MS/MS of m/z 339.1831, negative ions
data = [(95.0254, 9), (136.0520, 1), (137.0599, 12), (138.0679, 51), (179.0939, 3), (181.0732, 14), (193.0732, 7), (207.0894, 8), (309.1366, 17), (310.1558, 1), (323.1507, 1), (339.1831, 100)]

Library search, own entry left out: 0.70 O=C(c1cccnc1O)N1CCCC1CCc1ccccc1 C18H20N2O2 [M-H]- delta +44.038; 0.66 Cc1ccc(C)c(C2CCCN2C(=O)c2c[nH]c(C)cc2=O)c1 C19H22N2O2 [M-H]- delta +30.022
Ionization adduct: [M-H]-
Formula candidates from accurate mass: C19H24N4O2 (+1.3 ppm), C15H32O6S (-4.7 ppm), C14H24F4N4O (+5.2 ppm), C14H22F2N8 (-9.3 ppm), C7H21F5N10 (+9.7 ppm); 38 CHNOPSFCl formulas within 10 ppm
Anyone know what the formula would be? C19H24N4O2
Q: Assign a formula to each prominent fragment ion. 309.1366 C17H17N4O2-; 181.0732 C7H9N4O2-; 138.0679 C6H8N3O-
Suggested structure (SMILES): CCc1ccc(C2CCN(C(=O)c3cc(O)nc(N(C)C)n3)C2)cc1
Proper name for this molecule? 2-(dimethylamino)-6-[3-(4-ethylphenyl)pyrrolidine-1-carbonyl]pyrimidin-4-ol
Instrument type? Bruker timsTOF Pro 2
Which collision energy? 40 eV
Collision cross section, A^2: 195.9
